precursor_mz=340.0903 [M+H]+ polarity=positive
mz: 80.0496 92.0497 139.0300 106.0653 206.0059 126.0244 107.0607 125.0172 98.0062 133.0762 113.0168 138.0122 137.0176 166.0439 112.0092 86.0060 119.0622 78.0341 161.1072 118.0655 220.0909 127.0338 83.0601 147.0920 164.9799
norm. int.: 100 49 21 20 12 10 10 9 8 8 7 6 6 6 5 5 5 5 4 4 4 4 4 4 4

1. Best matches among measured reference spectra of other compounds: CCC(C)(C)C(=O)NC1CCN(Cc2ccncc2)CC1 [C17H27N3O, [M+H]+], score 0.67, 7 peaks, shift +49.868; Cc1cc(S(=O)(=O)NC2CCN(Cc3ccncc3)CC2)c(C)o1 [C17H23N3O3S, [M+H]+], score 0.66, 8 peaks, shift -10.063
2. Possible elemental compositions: C13H17N5O2S2 (+1.9 ppm), C9H13F3N7O2P (+2.9 ppm), C10H21ClF3N3S2 (+3.7 ppm); 90 CHNOPSFCl formulas within 10 ppm
3. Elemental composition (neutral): C13H17N5O2S2
4. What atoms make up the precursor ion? C13H18N5O2S2+
5. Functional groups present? tertiary amine, sulfonamide, pyridine, piperazine, thiazole
6. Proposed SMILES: NS(=O)(=O)c1cnc(N2CCN(Cc3ccncc3)CC2)s1
7. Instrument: Bruker timsTOF Pro 2
8. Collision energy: 60 eV
9. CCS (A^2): 165.2
